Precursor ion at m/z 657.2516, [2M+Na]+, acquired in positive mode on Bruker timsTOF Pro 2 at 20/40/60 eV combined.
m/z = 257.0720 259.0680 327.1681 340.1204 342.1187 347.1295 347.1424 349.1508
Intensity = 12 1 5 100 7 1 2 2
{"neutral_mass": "317.1310", "formula": "C15H19N5OS", "precursor_ion": "C30H38N10NaO2S2+", "fragments": "340.1204 C15H19N5NaOS+", "smiles": "CC(SCc1nnnn1C1CC1)C(=O)N(C)c1ccccc1"}
